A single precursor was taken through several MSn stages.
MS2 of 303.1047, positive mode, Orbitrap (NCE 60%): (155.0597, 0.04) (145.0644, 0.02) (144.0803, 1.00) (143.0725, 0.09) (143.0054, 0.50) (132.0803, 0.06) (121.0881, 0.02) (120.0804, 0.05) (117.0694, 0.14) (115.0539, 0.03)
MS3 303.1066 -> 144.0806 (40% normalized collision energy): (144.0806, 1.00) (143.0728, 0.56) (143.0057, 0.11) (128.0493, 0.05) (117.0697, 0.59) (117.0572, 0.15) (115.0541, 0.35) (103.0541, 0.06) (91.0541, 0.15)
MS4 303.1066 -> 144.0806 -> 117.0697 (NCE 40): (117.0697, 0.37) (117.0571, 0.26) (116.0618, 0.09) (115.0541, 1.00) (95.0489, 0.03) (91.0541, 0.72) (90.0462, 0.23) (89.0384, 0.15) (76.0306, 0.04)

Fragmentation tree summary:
C17H17ClFN2+ -(C7H7ClFN)-> C10H10N+ -(CHN)-> C9H9+
- The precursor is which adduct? [M+H]+
- What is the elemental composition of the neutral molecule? C17H16ClFN2
- Proposed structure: Fc1cccc(Cl)c1CNCCc1c[nH]c2ccccc12
